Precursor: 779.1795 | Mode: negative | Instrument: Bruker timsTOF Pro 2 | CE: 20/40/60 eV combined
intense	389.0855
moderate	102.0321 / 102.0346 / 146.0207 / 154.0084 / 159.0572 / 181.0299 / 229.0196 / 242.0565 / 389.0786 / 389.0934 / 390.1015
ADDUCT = [2M-H]-
FORMULA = C18H13F3N4O3
SMILES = c1(C(=O)NCC(=O)Nc2ccc(F)c(F)c2F)nn(C)c(=O)c2ccccc12
